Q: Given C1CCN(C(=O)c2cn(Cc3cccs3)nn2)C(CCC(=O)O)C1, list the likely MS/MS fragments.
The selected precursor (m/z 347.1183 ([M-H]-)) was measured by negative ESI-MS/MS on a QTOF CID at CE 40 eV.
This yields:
82.9958 : 385, 106.9954 : 163, 109.0130 : 47, 110.0981 : 72, 136.0771 : 22, 138.0916 : 48, 150.0795 : 74, 154.0870 : 26, 156.1027 : 1000, 162.0020 : 71, 163.0867 : 27
